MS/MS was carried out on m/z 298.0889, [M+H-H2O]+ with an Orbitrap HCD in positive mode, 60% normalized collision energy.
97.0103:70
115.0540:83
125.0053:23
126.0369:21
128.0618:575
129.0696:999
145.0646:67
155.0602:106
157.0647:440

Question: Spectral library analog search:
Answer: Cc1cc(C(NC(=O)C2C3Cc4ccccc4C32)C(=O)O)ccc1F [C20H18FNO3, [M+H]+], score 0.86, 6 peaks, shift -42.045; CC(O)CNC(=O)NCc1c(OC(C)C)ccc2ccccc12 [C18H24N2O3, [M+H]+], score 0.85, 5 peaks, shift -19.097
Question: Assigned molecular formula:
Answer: C17H17NO3S
Question: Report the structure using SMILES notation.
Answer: O=C(Cc1cccs1)NCCC(O)c1cc2ccccc2o1
